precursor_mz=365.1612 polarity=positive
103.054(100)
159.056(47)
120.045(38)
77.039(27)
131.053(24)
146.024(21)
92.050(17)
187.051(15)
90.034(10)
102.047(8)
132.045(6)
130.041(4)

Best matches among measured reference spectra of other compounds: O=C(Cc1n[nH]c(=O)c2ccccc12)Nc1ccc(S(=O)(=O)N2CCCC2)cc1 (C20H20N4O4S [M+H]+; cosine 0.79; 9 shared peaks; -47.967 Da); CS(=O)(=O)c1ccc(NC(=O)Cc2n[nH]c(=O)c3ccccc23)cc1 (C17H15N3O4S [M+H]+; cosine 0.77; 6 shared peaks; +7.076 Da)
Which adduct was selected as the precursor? [M+H]+
Q: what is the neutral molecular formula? C20H20N4O3
What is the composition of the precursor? C20H21N4O3+
Class-specific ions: 77.039 = phenyl
Q: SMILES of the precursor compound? CCCNC(=O)c1ccccc1NC(=O)Cc1n[nH]c(=O)c2ccccc12
Which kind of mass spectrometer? Bruker timsTOF Pro 2
Energy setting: 60 eV
CCS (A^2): 193.2
